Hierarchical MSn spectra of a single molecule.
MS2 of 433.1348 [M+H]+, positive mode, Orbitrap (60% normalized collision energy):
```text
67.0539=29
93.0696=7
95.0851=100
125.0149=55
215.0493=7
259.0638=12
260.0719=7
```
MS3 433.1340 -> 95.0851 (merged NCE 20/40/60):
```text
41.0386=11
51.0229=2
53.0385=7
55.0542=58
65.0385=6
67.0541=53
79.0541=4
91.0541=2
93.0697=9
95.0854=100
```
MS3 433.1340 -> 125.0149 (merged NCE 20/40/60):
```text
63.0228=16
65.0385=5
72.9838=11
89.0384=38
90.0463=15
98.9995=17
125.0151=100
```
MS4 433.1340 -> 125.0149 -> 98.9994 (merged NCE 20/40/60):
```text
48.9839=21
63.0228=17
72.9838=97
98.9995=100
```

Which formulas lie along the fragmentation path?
C22H26ClN2O3S+ -(C15H15ClN2O3S)-> C7H11+
C22H26ClN2O3S+ -(C15H20N2O3S)-> C7H6Cl+ -(C2H2)-> C5H4Cl+
Formula: C22H25ClN2O3S
Smiles: CS(=O)(=O)N(Cc1ccccc1Cl)c1ccc(C(=O)NC2CC3CCC2C3)cc1
Name: N-bicyclo[2.2.1]hept-2-yl-4-[(2-chlorobenzyl)(methylsulfonyl)amino]benzamide
